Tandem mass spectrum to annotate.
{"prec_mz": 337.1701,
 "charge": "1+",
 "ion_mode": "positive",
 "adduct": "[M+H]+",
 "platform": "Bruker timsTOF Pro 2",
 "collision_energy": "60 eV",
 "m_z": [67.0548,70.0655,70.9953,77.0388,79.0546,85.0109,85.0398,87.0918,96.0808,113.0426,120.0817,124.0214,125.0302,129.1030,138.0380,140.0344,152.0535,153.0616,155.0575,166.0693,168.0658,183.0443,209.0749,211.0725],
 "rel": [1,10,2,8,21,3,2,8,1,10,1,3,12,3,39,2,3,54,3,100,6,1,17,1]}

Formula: C16H24N4O2S
Smiles: CC(=O)NC1CCN(C(=O)NCCc2nc3c(s2)CCCC3)C1
Name: 3-acetamido-N-[2-(4,5,6,7-tetrahydro-1,3-benzothiazol-2-yl)ethyl]pyrrolidine-1-carboxamide
